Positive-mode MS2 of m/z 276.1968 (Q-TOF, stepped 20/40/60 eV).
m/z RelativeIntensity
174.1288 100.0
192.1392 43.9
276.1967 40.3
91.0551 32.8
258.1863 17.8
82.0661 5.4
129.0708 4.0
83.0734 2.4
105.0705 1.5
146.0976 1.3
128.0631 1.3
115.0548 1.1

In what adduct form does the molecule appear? [M+H]+. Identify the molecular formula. C17H25NO2. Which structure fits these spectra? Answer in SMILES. CCC(C)C(=O)N1CCCC(CO)(c2ccccc2)C1.
